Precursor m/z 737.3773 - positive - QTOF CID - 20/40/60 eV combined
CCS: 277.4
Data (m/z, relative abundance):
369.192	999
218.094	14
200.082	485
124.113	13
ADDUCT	[2M+H]+
FORMULA	C20H24N4O3
SMILES	Cc1cc(C)n(-c2ccc(C(=O)N3C(C(=O)O)CC4CCCCC43)cn2)n1
